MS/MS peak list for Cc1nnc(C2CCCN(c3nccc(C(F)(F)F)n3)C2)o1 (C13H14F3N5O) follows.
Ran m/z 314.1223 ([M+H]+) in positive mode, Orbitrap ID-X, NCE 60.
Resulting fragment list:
30-100% at m/z 151.0865 [C8H11N2O+].
5-30% at m/z 255.0851 / 230.0900 [C10H11F3N3+] / 202.0587 [C8H7F3N3+] / 190.0586 [C7H7F3N3+] / 125.0708 [C6H9N2O+] / 123.0915 [C7H11N2+] / 110.0599 [C6H8NO+] / 95.0602 [C5H7N2+] / 95.0490 / 82.0650 [C5H8N+] / 67.0541 [C5H7+] / 67.0415 [C4H5N+] / 65.0384 [C5H5+] / 57.0446 [C2H5N2+] / 42.0338 [C2H4N+].
